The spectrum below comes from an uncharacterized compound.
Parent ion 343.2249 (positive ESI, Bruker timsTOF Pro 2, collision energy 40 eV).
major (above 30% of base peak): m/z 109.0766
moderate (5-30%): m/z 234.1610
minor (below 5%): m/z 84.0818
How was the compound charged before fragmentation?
[M+H]+
Neutral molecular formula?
C18H26N6O
Inferred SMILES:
Cc1c(CCC(=O)N2CCCC2Cn2cc(C3CC3)nn2)cnn1C
